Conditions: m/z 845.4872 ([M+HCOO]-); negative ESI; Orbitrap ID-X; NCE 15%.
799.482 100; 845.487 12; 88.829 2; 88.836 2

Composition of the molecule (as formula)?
C42H72O14
Any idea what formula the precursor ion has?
C43H73O16-
Exercise: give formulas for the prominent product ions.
799.482 C42H71O14-
How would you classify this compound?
Steroids and steroid derivatives / Steroidal glycosides
Annotated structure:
CC(CCC(O)C(C)(C)O)C1CCC2(C)C3CC=C4C(CCC(OC5OC(COC6OC(CO)C(O)C(O)C6O)C(O)C(O)C5O)C4(C)C)C3(C)C(O)CC12C
What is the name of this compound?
Mogroside II-A2
